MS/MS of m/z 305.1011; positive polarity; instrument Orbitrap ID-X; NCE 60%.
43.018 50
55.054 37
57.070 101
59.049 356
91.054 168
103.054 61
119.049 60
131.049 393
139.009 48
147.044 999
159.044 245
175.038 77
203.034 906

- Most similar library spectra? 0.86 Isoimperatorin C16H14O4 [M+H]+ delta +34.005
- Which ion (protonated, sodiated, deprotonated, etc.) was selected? [M+H]+
- What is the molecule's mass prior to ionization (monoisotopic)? 304.0947
- Formulas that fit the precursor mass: C11H23Cl2FN2S (-1.6 ppm), C13H8N10 (+1.6 ppm), C16H16O6 (-2.8 ppm), C10H21ClO8 (+4.4 ppm); 25 CHNOPSFCl formulas within 5 ppm
- what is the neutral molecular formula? C16H16O6
- Can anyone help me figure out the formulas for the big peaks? 203.034 C11H7O4+; 159.044 C10H7O2+; 59.049 C3H7O+
- Compound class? Phenylpropanoids and polyketides > Coumarins and derivatives
- Identify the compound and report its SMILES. CC(C)(O)C(O)COc1c2ccoc2cc2oc(=O)ccc12
- Name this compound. Oxypeucedanin
- Found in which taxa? Prangos pabularia, Prangos latiloba, Prangos bucharica and 11 more
